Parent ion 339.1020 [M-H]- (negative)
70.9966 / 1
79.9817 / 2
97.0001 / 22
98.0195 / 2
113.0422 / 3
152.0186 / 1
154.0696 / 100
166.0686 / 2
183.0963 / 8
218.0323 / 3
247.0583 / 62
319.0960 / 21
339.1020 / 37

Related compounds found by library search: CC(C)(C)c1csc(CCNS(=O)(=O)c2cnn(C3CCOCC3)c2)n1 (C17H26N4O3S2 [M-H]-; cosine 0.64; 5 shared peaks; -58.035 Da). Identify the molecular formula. C13H22F2N2O2S2. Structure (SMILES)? CC(F)(F)CCS(=O)(=O)NCCc1nc(C(C)(C)C)cs1. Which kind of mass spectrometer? Bruker timsTOF Pro 2. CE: 20/40/60 eV combined. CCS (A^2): 184.1.
